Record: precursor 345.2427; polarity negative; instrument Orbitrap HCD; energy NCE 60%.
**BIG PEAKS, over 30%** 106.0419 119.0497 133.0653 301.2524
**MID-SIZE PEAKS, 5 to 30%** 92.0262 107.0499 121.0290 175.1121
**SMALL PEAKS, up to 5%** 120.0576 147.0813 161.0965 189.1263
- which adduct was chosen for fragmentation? [M-H]-
- Interpreted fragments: 301.2524 C21H33O-, 175.1121 C12H15O-, 133.0653 C9H9O-, 121.0290 C7H5O2-, 119.0497 C8H7O-, 107.0499 C7H7O-, 106.0419 C7H6O-, 92.0262 C6H4O-
- What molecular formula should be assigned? C22H34O3
- Rings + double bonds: 6
- Which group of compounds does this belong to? Benzene and substituted derivatives / Benzoic acids and derivatives
- Biosynthetic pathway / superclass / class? Polyketides > Aromatic polyketides
- 2D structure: CCCCCCC=CCCCCCCCc1cccc(O)c1C(=O)O
- Common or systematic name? Ginkgolic acid
